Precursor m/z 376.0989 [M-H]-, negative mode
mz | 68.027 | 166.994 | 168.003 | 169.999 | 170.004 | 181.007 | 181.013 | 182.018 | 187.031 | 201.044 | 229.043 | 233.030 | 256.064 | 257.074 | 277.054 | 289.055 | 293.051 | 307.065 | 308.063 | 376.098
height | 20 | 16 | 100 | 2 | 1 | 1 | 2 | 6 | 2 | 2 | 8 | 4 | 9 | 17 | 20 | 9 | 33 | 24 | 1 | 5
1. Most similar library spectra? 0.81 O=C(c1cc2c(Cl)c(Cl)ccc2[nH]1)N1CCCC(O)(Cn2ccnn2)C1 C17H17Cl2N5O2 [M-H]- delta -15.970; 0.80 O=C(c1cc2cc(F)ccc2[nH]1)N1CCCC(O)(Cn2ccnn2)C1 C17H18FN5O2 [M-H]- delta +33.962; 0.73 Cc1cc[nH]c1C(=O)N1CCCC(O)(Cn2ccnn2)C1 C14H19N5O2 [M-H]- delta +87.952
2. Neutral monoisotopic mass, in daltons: 377.1055
3. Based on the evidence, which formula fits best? C17H17ClFN5O2
4. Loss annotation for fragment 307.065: C2H3N3
5. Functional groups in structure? amide, alcohol, benzene ring, indole, piperidine, aryl fluoride, aryl chloride
6. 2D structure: O=C(c1[nH]c2ccc(F)cc2c1Cl)N1CCCC(O)(Cn2ccnn2)C1
7. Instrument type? Bruker timsTOF Pro 2
8. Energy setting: 40 eV
9. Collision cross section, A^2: 181.7
